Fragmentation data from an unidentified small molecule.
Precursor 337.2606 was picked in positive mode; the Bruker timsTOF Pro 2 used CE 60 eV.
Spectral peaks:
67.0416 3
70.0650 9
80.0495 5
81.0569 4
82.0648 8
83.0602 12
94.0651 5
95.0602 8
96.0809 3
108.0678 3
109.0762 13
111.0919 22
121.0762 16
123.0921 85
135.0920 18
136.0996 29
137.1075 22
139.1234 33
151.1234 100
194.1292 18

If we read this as [M+H]+, the neutral should be 337.2606 - 1.0073 = 336.2533 Da.
Exam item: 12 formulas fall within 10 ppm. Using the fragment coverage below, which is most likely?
C11H32N10S +0.3 ppm, 20%
C18H32N4O2 +2.4 ppm, 96%
C11H29FN10O +7.0 ppm, 27%
C13H30F2N8 -8.4 ppm, 27%
C23H32N2 -9.6 ppm, 92%
Under C18H32N4O2, m/z 194.1292 reads as C10H16N3O+; under C23H32N2 it has no valid formula.
The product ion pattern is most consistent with C18H32N4O2 (mass error +2.4 ppm, RDBE 5).
Assign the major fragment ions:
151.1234 C9H15N2+, loss of C9H18N2O2
139.1234 C8H15N2+, loss of C10H18N2O2
136.0996 C8H12N2+, loss of C10H21N2O2
123.0921 C7H11N2+, loss of C11H22N2O2
111.0919 C6H11N2+, loss of C12H22N2O2
These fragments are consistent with 1-[(3,5-diethyl-1-methyl-1H-pyrazol-4-yl)methyl]-3-(3-methoxy-2,2,4-trimethylcyclobutyl)urea, C18H32N4O2 (C(C)c1nn(C)c(CC)c1CNC(=O)NC1C(C)C(OC)C1(C)C).
